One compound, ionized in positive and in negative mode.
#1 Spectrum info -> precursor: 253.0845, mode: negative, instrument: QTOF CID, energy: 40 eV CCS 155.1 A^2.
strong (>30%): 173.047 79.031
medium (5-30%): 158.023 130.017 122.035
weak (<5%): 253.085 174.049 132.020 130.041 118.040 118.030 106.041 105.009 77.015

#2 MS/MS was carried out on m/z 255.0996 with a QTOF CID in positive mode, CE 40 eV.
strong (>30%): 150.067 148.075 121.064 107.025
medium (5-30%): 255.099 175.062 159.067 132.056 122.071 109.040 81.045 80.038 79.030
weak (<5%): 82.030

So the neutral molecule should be 254.0918 from 253.0845 as [M-H]-, 254.0923 from 255.0996 as [M+H]+.
Top-ranked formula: C12H10N6O
Peak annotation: from the [M+H]+ precursor, 175.062 C8H7N4O+; 159.067 C8H7N4+; 109.040 C5H5N2O+; 107.025 C5H3N2O+; 80.038 C4H4N2+
Suggested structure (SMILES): Cc1nc2ccc(NC(=O)c3cncnc3)cn2n1
